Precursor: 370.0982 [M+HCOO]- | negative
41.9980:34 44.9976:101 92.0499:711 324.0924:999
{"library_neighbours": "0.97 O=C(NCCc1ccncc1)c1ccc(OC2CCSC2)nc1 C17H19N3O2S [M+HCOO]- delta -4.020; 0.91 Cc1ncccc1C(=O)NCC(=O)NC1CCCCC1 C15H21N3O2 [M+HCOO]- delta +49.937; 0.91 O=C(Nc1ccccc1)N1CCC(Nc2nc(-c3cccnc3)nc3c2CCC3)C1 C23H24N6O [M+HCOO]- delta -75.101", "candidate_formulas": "C10H20ClF4N3S (-0.8 ppm), C16H15N5OS (+0.8 ppm), C8H16F5N5OS (+1.3 ppm), C11H15F4N5S (+4.8 ppm); 31 CHNOPSFCl formulas within 5 ppm", "formula": "C16H15N5OS", "diagnostic_ions": "41.9980 = cyanate", "smiles": "O=C(Cc1cccnc1)NC1CN(c2ncnc3ccsc23)C1", "instrument": "Orbitrap ID-X", "collision_energy": "NCE 15/20/60 merged"}
